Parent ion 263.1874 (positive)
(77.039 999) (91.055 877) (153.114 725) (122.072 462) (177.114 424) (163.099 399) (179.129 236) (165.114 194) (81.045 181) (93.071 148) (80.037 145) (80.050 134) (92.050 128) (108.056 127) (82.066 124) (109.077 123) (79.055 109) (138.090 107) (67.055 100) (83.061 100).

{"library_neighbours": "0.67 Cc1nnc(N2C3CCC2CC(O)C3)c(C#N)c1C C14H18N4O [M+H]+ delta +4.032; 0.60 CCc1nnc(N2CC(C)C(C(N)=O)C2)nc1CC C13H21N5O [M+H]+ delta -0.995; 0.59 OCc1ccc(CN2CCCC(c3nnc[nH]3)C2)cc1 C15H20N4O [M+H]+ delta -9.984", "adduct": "[M+H]+", "neutral_mass": "262.1794", "candidate_formulas": "C11H23FN4O2 (-1.5 ppm), C14H22N4O (+2.9 ppm), C14H30S2 (+4.7 ppm); 8 CHNOPSFCl formulas within 10 ppm", "formula": "C14H22N4O", "fragments": "179.129 C9H15N4+, 177.114 C9H13N4+, 165.114 C8H13N4+, 163.099 C8H11N4+, 153.114 C7H13N4+, 122.072 C6H8N3+, 91.055 C7H7+, 77.039 C6H5+", "groups": "alcohol, piperidine, pyrrolidine", "smiles": "CCc1nnc(N2C3CCC2CC(O)C3)nc1CC", "instrument": "Bruker timsTOF Pro 2", "collision_energy": "60 eV"}
